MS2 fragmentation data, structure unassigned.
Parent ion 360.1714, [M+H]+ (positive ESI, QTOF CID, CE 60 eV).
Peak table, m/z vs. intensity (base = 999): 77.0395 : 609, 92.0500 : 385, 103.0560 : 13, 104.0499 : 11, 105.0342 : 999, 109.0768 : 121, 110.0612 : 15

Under [M+H]+, neutral M equals 360.1714 - 1.0073 = 359.1641 Da.
formula_candidates=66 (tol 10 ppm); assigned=C22H21N3O2; error=+2.1 ppm; rdbe=14
Fragment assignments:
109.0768 C6H9N2+, loss of C16H13NO2
105.0342 C7H5O+, loss of C15H17N3O; benzoyl
92.0500 C6H6N+, loss of C16H16N2O2
77.0395 C6H5+, loss of C16H17N3O2; phenyl
Compound: O=C(NC(Cc1ccccc1)C(=O)NCc1ccccn1)c1ccccc1; Formula: C22H21N3O2
